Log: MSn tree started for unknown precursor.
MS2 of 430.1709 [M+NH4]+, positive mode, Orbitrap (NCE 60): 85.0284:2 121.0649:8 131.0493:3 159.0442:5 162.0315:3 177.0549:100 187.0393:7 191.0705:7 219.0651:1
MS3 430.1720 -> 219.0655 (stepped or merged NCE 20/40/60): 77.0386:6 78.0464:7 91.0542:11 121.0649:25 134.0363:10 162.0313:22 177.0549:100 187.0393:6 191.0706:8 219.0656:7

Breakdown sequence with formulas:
C19H28NO10+ -(C7H17NO6)-> C12H11O4+
1. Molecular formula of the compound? C19H24O10
2. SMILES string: COC(=O)CCc1cc2ccoc2c(OC)c1OC1OC(CO)C(O)C(O)C1O
3. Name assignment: Cnidioside B methyl ester
